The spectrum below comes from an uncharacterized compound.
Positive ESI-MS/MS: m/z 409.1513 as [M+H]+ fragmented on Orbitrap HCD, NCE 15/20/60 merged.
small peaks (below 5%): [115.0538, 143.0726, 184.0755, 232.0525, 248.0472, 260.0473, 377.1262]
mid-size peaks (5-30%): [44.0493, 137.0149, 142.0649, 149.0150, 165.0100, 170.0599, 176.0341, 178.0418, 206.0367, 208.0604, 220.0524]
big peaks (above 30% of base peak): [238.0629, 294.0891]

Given [M+H]+, one obtains M = 409.1513 - 1.0073 = 408.1440 Da.
Formula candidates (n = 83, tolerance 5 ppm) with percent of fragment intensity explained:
C12H22FN8O5P +1.3 ppm, 98%
C19H25N2O6P -2.4 ppm, 91%
C20H25ClN2O5 -2.9 ppm, 99%
Preferred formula C20H25ClN2O5 -- -2.9 ppm, RDBE 9, strongest fragment support.
Observed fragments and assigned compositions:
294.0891 C15H17ClNO3+, loss of C5H9NO2
238.0629 C12H13ClNO2+, loss of C8H13NO3
206.0367 C11H9ClNO+, loss of C9H17NO4
178.0418 C10H9ClN+, loss of C10H17NO5
170.0599 C11H8NO+, loss of C9H18ClNO4
142.0649 C10H8N+, loss of C10H18ClNO5
44.0493 C2H6N+, loss of C18H20ClNO5
Answer: Levamlodipine; C20H25ClN2O5; O=C(OCC)C1=C(COCCN)NC(C)=C(C(=O)OC)C1c1ccccc1Cl
